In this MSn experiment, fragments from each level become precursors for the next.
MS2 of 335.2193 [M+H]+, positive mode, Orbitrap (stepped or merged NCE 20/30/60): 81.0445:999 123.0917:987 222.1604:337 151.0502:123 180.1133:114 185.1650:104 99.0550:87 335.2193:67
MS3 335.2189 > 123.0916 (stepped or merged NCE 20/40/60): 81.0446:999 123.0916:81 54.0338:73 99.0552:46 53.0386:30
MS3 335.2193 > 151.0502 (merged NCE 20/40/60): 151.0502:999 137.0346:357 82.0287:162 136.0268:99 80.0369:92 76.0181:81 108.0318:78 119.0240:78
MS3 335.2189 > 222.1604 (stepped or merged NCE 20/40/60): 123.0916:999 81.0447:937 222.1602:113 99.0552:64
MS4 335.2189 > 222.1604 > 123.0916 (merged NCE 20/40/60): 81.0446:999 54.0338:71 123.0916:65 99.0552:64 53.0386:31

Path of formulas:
C16H27N6O2+ -(C9H16N4O2)-> C7H11N2+
C16H27N6O2+ -(C9H20N4)-> C7H7N2O2+
C16H27N6O2+ -(C4H7N3O)-> C12H20N3O+ -(C5H9NO)-> C7H11N2+
Formula: C16H26N6O2
Smiles: CCn1c(C2CC(OC)CN2Cc2ccnn2C(C)C)n[nH]c1=O
